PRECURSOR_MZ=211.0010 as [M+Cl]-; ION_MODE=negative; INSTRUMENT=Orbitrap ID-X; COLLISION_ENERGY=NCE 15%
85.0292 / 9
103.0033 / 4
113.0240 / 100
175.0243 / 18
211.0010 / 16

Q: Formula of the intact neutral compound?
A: C6H8O6
Q: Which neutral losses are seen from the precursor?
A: ClH (hydrogen chloride) to 175.0243
Q: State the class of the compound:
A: Gamma butyrolactones
Q: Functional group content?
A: lactone; aldehyde; alcohol
Q: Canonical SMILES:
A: O=CC(O)C1OC(=O)C(O)C1O
Q: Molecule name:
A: D-Glucurono-3,6-lactone
Q: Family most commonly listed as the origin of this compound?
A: Hominidae
